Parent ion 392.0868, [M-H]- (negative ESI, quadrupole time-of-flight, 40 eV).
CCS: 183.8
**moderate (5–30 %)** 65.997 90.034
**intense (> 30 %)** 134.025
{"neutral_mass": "393.0936", "candidate_formulas": "C18H14F3N3O4 (+1.1 ppm), C16H11N9O4 (+1.7 ppm), C11H11F4N9O3 (+5.0 ppm), C17H22Cl2FNO4 (+7.8 ppm); 163 CHNOPSFCl formulas within 10 ppm", "formula": "C18H14F3N3O4", "fragments": "134.025 C7H4NO2-; 90.034 C6H4N-; 65.997 C3NO-", "smiles": "c1(NC(=O)CN(C)C(=O)c2cc(-c3ccco3)on2)ccccc1C(F)(F)F"}
